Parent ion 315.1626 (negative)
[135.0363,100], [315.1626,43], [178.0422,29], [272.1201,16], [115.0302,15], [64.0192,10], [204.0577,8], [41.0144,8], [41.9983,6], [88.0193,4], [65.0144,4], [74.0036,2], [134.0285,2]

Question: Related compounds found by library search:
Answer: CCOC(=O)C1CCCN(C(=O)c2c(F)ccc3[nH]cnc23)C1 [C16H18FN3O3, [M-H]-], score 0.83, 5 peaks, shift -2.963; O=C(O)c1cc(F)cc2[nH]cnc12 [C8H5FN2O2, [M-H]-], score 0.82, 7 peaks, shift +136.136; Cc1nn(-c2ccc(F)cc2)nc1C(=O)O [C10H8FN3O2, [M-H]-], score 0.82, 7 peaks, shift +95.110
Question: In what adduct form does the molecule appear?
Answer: [M-H]-
Question: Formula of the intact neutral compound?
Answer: C17H21FN4O
Question: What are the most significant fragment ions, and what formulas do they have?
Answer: 272.1201 C15H15FN3O-, 178.0422 C8H5FN3O-, 135.0363 C7H4FN2-
Question: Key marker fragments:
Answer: 41.9983 = cyanate
Question: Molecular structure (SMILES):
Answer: CN1CCC2(CCCN2C(=O)c2cc(F)cc3[nH]cnc23)CC1
Question: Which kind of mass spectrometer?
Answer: Orbitrap ID-X, MSn scans merged into one pseudo-MS2
Question: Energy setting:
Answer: stepped or merged NCE 20/40/45/60
